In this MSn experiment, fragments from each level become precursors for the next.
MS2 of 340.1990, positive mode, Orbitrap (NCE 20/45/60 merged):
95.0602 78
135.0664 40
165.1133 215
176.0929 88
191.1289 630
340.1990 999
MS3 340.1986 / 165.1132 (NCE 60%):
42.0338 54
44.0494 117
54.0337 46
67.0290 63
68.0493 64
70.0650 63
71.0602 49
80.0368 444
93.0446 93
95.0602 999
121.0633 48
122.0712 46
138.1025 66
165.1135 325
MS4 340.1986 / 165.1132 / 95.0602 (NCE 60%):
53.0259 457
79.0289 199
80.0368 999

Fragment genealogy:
C16H22N9+, minus C8H9N5 gives C8H13N4+
adduct: [M+H]+
formula: C16H21N9
smiles: Cc1nnc2ccc(N3CCN(c4cc(N(C)C)ncn4)CC3)nn12
